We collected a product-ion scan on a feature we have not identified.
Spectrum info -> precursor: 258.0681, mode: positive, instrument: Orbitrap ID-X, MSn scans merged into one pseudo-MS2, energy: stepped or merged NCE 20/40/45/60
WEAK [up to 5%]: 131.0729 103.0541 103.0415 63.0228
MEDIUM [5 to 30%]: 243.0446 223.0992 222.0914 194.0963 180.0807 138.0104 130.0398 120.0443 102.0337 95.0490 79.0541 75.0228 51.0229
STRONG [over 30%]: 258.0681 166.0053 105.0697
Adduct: [M+H]+
Neutral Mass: 257.0607
Precursor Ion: C15H13ClNO+
Fragments: 223.0992 C15H13NO+; 166.0053 C8H5ClNO+; 138.0104 C7H5ClN+
Neutral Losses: Cl (a chlorine radical) to 223.0992
Formula: C15H12ClNO
Rdbe: 10
Groups: benzene ring; aryl chloride
Smiles: Cc1ccc(C2=Nc3ccc(Cl)cc3OC2)cc1
